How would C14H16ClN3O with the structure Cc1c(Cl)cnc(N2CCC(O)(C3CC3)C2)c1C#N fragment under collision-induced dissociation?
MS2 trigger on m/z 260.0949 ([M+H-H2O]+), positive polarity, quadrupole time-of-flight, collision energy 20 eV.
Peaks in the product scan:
LARGE [> 30 %]: 260.096 [C14H15ClN3+]
MEDIUM [5–30 %]: 219.056 [C11H10ClN3+]; 218.049 [C11H9ClN3+]; 180.033 [C8H7ClN3+]; 168.033 [C7H7ClN3+]; 93.070 [C7H9+]
SMALL [≤ 5 %]: 245.072 [C13H12ClN3+]; 243.070 [C14H12ClN2+]; 232.064 [C12H11ClN3+]; 231.056 [C12H10ClN3+]; 206.048 [C10H9ClN3+]; 192.033 [C9H7ClN3+]; 77.039 [C6H5+]
CCS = 163.8
